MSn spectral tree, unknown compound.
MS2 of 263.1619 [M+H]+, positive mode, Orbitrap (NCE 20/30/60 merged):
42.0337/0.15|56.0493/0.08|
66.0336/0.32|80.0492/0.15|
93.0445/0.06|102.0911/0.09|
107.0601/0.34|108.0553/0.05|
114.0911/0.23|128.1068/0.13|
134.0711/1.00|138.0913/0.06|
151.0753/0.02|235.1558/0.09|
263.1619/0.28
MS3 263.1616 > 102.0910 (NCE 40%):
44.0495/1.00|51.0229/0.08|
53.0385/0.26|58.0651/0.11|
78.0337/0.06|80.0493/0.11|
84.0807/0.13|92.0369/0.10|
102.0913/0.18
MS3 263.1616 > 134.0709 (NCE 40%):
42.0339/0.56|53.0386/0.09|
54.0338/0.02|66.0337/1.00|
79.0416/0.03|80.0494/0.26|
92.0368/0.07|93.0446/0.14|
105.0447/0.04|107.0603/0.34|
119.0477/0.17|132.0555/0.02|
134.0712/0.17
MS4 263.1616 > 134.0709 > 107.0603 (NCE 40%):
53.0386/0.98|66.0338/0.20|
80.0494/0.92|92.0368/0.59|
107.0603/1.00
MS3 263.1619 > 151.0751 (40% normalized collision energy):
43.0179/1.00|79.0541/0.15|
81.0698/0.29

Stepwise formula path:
C12H19N6O+ -(C7H7N5)-> C5H12NO+
C12H19N6O+ -(C5H11N3O)-> C7H8N3+ -(CHN)-> C6H7N2+
C12H19N6O+ -(C5H10N3)-> C7H9N3O+
{"formula": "C12H18N6O", "smiles": "CC1COCCN1Cc1cn(-c2cnn(C)c2)nn1"}
